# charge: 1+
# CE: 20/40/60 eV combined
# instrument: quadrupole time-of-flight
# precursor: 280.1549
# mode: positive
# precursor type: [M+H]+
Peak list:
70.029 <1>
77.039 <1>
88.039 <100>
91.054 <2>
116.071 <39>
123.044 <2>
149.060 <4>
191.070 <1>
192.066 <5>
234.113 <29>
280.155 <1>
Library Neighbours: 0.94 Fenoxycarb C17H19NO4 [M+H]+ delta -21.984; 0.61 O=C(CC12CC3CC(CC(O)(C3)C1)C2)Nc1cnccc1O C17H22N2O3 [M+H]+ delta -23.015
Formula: C15H21NO4
Neutral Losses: C2H6O (ethanol) to 234.113
Smiles: CCOC(=O)NCCOc1cccc2c1OC(C)(C)C2
